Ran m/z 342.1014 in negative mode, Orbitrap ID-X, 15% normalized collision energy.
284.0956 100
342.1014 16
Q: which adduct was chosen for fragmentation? [M-H]-
Neutral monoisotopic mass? 343.1090
Which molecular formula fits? C15H21NO6S
Annotated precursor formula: C15H20NO6S-
What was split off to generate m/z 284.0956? C2H2O2
Identify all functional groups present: carboxylic acid, sulfonamide, benzene ring
Enter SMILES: O1CCC(CN(C)S(=O)(=O)c2ccc(OCC(=O)O)cc2)CC1
